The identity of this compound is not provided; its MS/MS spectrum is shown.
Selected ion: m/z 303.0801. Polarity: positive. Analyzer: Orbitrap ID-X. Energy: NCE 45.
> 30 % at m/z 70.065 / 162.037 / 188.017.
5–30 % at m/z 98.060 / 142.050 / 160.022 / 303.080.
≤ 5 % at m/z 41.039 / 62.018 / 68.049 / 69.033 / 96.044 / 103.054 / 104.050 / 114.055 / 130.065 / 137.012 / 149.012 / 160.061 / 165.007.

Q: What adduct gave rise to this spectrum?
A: [M+H]+
Q: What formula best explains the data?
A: C15H14N2O3S
Q: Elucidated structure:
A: O=C(O)C1CCN(C(=O)c2cc(-c3ccccc3)ns2)C1
